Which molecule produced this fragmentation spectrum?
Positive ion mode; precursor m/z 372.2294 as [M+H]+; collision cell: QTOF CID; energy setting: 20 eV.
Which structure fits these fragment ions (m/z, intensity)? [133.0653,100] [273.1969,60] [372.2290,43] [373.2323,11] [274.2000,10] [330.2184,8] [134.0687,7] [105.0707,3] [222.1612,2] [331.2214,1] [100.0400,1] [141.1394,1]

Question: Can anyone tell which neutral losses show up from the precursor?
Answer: C2H2O (ketene) to 330.2184
Question: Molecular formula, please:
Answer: C21H29N3O3
Question: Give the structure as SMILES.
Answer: CC(=O)NCC(=O)N1CCCC2CN(C(=O)c3cccc(C)c3C)CCC21
